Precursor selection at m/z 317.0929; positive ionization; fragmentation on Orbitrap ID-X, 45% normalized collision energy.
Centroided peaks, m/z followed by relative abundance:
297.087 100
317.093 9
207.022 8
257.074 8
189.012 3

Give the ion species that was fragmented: [M+H]+
Mass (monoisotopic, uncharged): 316.0857
Precursor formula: C14H16F3N2OS+
Annotate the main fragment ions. 297.087 C14H15F2N2OS+; 257.074 C14H13N2OS+
Note: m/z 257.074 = C14H13N2OS+
So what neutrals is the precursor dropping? FH (hydrogen fluoride) to 297.087
Formula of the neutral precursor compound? C14H15F3N2OS
Degree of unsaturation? 7
Substructure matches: alcohol, benzene ring, piperidine, thiazole, trifluoromethyl
Top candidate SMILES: OCC1CCN(c2nc3c(C(F)(F)F)cccc3s2)CC1
